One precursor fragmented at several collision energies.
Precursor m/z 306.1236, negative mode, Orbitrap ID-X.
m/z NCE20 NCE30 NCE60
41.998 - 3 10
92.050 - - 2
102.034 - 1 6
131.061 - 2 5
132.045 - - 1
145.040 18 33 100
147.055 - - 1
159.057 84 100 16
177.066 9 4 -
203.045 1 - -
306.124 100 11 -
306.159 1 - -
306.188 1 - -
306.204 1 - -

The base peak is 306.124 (C18H16N3O2-) when the collision energy is low and 145.040 (C8H5N2O-) when it is high.
1. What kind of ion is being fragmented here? [M-H]-
2. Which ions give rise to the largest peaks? 159.057 C9H7N2O-; 145.040 C8H5N2O-; 41.998 CNO-
3. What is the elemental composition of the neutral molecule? C18H17N3O2
4. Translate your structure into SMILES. Cc1cc(C)cc(NC(=O)Cn2cnc3ccccc3c2=O)c1
5. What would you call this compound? N-(3,5-dimethylphenyl)-2-(4-oxo-3(4H)-quinazolinyl)acetamide
